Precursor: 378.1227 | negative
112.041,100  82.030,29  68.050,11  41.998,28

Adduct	[M+Cl]-
Neutral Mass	343.1532
Formula	C18H21N3O4
Rdbe	10
Smiles	O=C(NCc1cn(CCO)c(=O)[nH]c1=O)c1ccc2c(c1)CCCC2
Instrument	Orbitrap ID-X
Collision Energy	60% (normalized)
